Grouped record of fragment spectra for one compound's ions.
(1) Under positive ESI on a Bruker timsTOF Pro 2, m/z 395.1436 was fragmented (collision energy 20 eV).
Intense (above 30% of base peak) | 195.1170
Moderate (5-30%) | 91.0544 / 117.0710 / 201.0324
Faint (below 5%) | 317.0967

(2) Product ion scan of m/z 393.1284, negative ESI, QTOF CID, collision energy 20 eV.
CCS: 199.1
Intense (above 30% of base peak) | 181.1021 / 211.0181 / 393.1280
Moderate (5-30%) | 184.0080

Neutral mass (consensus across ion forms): 394.1363 from 395.1436 as [M+H]+; 394.1357 from 393.1284 as [M-H]-
{"formula": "C22H22N2O3S", "fragments": "from the [M-H]- precursor, 211.0181 C8H7N2O3S-, 184.0080 C7H6NO3S-, 181.1021 C14H13-", "smiles": "CC(CNS(=O)(=O)c1ccc(C(N)=O)cc1)(c1ccccc1)c1ccccc1", "name": "4-[(2,2-diphenylpropyl)sulfamoyl]benzamide"}
